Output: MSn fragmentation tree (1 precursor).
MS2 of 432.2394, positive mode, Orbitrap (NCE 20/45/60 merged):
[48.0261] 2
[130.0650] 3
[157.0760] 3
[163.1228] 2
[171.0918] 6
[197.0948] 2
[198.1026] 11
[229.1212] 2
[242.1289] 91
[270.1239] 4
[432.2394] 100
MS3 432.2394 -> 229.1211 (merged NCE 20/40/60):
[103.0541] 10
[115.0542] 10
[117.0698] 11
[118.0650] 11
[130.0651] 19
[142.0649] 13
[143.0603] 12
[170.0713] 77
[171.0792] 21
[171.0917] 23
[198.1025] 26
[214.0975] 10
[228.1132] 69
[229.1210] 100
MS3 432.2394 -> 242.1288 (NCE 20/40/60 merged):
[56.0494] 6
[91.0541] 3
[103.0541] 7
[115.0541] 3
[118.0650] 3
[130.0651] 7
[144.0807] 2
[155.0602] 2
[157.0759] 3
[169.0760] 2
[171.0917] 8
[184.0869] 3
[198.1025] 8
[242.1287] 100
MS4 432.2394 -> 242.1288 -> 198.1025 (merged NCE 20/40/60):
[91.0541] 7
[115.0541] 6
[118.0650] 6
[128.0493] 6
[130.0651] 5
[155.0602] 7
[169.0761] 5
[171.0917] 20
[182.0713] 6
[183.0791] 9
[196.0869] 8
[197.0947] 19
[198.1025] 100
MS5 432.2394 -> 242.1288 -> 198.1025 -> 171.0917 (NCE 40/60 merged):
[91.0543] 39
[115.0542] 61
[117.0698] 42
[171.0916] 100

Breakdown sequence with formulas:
C25H30N5O2+ -(C11H14N2O)-> C14H16N3O+ -(C2H4O)-> C12H12N3+ -(CHN)-> C11H11N2+
Q: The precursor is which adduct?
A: [M+H]+
Q: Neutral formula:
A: C25H29N5O2
Q: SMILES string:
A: O=C(Cn1cc(-c2ccccc2)c(N2CCOCC2)n1)N1CCN(c2ccccc2)CC1
